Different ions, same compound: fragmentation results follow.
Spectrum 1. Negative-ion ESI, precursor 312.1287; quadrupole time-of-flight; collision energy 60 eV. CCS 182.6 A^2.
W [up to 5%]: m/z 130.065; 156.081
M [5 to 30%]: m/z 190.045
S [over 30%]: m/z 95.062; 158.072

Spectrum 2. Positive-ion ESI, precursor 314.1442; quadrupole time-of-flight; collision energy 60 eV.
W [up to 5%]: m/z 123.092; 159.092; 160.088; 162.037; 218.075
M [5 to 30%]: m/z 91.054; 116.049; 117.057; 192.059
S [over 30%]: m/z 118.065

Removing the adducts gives 313.1360 from 312.1287 as [M-H]-, 313.1369 from 314.1442 as [M+H]+.
Question: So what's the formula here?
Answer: C16H19N5S
Question: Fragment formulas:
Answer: from the [M+H]+ precursor, 218.075 C11H12N3S+, 192.059 C9H10N3S+, 160.088 C9H10N3+, 123.092 C7H11N2+, 91.054 C7H7+
Question: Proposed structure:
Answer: Cc1ccc(-c2nnc(SCCn3nc(C)cc3C)[nH]2)cc1
Question: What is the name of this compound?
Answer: 3-{[2-(3,5-dimethyl-1H-pyrazol-1-yl)ethyl]sulfanyl}-5-(4-methylphenyl)-4H-1,2,4-triazole
